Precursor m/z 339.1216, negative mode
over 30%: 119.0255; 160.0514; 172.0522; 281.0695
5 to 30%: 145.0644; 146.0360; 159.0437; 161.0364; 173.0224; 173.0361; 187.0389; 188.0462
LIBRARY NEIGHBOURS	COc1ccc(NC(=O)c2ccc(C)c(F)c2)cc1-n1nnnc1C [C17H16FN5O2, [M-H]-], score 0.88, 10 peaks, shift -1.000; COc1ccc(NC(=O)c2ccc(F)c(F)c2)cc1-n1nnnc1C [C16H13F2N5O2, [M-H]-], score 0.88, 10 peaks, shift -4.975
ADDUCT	[M-H]-
NEUTRAL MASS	340.1284
FORMULA	C16H16N6O3
FRAGMENTS	172.0522 C9H6N3O-, 160.0514 C8H6N3O-, 119.0255 C6H3N2O-
NAME	2-methoxy-N-[4-methoxy-3-(5-methyl-1H-1,2,3,4-tetrazol-1-yl)phenyl]pyridine-3-carboxamide
SMILES	COc1ccc(NC(=O)c2cccnc2OC)cc1-n1nnnc1C
INSTRUMENT	Bruker timsTOF Pro 2
COLLISION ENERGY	40 eV
CCS	185.5
